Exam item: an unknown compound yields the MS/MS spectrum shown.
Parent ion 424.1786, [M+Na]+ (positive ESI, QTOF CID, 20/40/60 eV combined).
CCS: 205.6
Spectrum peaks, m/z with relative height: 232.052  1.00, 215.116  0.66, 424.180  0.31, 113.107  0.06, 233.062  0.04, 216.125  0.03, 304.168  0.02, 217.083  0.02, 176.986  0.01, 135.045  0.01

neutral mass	401.1885
formula	C20H27N5O2S
smiles	O=C(Nc1nnc(C2CCCCC2)s1)N1CCN(Cc2cccc(O)c2)CC1
